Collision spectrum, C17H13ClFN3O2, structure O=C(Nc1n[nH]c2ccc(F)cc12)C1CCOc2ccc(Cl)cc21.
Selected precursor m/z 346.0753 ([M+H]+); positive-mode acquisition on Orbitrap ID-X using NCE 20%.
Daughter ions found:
152.0617 -> 716 | 167.0257 -> 999 | 346.0747 -> 653
